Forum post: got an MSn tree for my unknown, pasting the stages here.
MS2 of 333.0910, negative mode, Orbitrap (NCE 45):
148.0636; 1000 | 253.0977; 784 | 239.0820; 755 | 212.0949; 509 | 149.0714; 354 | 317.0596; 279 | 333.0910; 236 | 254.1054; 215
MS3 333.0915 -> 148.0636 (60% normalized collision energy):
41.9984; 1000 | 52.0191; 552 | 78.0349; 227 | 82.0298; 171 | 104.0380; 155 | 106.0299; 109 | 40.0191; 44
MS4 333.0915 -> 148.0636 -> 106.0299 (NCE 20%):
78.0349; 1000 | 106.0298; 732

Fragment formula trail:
C16H17N2O4S- -(C8H9O3S)-> C8H8N2O- -(C2H4N)-> C6H4NO-
Precursor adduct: [M-H]-. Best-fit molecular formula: C16H18N2O4S. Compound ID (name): N-(4-{[(2-methoxy-5-methylphenyl)sulfonyl]amino}phenyl)acetamide. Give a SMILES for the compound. COc1ccc(C)cc1S(=O)(=O)Nc1ccc(NC(C)=O)cc1.
